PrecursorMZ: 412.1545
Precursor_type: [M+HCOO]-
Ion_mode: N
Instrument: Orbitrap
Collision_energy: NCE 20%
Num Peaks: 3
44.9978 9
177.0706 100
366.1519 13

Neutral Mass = 367.1566
Candidate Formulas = C17H25N3O4S (-0.8 ppm), C17H23ClFN5O (-3.3 ppm), C17H28ClF2NOS (+4.0 ppm); 36 CHNOPSFCl formulas within 5 ppm
Formula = C17H25N3O4S
Fragments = 177.0706 C6H13N2O2S-
Smiles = CNS(=O)(=O)C1CCN(C(=O)NC2COc3c(C)cccc3C2)CC1
